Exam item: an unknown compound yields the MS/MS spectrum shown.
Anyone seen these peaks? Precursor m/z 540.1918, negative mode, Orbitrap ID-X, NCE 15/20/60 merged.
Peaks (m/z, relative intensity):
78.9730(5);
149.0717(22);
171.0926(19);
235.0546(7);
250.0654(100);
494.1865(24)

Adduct [M+HCOO]- -> M = 540.1918 - 44.9982 = 495.1936 Da
140 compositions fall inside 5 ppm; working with C25H29N5O4S (-0.9 ppm; RDBE 14).
Product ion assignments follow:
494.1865 C25H28N5O4S-, loss of formic acid from the adduct (CH2O2)
250.0654 C11H12N3O2S-, loss of C15H18N2O4
235.0546 C11H11N2O2S-, loss of C15H19N3O4
171.0926 C11H11N2-, loss of C15H19N3O6S
149.0717 C8H9N2O-, loss of C18H21N3O5S
78.9730 HNO2S-, loss of C26H29N4O4
Explained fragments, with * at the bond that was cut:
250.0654 *N(*)S(=O)(=O)c1c(C)nn(-c2ccccc2)c1C
235.0546 *S(=O)(=O)c1c(C)nn(-c2ccccc2)c1C
171.0926 *c1c(C)nn(-c2ccccc2)c1C
149.0717 *Nc1ccc(NC(C)=O)cc1
The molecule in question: 1-[(3,5-DIMETHYL-1-PHENYL-1H-PYRAZOL-4-YL)SULFONYL]-N-(4-ACETAMIDOPHENYL)PIPERIDINE-4-CARBOXAMIDE (C25H29N5O4S), SMILES CC(=O)Nc1ccc(NC(=O)C2CCN(S(=O)(=O)c3c(C)nn(-c4ccccc4)c3C)CC2)cc1.
